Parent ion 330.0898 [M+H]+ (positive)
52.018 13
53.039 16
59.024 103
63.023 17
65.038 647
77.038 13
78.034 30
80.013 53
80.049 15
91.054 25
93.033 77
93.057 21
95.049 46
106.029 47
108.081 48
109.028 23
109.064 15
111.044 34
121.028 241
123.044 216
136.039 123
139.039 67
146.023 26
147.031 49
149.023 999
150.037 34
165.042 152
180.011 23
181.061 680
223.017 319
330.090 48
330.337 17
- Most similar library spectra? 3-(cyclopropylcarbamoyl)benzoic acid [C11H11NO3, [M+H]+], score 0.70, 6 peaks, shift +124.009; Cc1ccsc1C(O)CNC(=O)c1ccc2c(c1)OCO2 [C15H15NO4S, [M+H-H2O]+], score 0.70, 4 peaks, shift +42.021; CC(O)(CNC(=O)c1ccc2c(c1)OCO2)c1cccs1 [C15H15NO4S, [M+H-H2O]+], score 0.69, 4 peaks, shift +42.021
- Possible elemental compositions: C14H17FNO5P (-1.0 ppm), C16H15N3O3S (-2.7 ppm), C8H17ClFN7O2S (-3.6 ppm), C11H18F2NO6P (-4.4 ppm); 37 CHNOPSFCl formulas within 5 ppm
- Which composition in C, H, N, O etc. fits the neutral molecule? C16H15N3O3S
- Connectivity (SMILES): Cc1cccc(NC(=S)NNC(=O)c2ccc3c(c2)OCO3)c1
- Instrument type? Orbitrap ID-X, MSn scans merged into one pseudo-MS2
- Energy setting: merged NCE 15/20/40/60
